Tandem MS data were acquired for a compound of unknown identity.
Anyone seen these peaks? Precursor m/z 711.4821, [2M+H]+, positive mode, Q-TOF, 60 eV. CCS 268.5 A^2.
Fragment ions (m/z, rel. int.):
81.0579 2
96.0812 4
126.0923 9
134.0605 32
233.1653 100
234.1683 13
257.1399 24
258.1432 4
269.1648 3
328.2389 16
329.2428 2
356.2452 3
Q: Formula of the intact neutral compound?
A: C20H29N5O
Q: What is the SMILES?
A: Cc1cc(C(=O)N2CCC(C)CC2)ccc1NCc1cn(C(C)C)nn1
